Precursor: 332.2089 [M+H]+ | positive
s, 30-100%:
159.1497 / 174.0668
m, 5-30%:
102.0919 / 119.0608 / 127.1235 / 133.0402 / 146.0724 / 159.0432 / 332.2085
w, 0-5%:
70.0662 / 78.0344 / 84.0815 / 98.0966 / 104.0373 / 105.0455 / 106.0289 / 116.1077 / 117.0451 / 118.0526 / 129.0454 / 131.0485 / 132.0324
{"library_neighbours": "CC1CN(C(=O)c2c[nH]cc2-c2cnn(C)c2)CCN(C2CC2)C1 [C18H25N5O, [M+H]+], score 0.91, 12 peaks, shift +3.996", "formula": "C17H25N5O2", "groups": "amide; methoxy; tertiary amine; piperazine; pyrazole", "smiles": "COCCN1CCN(C(=O)c2c[nH]cc2-c2cnn(C)c2)CC1C", "name": "1-(2-methoxyethyl)-2-methyl-4-[4-(1-methyl-1H-pyrazol-4-yl)-1H-pyrrole-3-carbonyl]piperazine", "instrument": "Bruker timsTOF Pro 2", "collision_energy": "20/40/60 eV combined", "ccs": "177.0"}
